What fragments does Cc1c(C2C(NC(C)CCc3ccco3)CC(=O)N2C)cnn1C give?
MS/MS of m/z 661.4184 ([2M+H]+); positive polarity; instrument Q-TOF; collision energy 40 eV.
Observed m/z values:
331.213[100] [C18H27N4O2+]; 209.140[10] [C10H17N4O+]; 235.145[4] [C13H19N2O2+]; 192.113[3] [C10H14N3O+]
Collision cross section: 259.0
